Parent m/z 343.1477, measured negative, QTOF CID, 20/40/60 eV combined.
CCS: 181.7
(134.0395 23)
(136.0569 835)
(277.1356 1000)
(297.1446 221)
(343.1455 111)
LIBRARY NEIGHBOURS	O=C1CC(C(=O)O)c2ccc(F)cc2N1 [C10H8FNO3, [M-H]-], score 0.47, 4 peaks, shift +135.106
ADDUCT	[M+HCOO]-
NEUTRAL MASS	298.1493
CANDIDATE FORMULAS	C15H20F2N2O2 (+0.7 ppm), C21H18N2 (+8.4 ppm), C9H23ClN6O3 (-8.4 ppm), C17H27ClS (-9.1 ppm); 26 CHNOPSFCl formulas within 10 ppm
FORMULA	C15H20F2N2O2
GROUPS	alcohol; urea; benzene ring
SMILES	C1(O)CCC(CNC(=O)NCc2ccc(C(F)F)cc2)C1
NAME	1-{[4-(difluoromethyl)phenyl]methyl}-3-[(3-hydroxycyclopentyl)methyl]urea
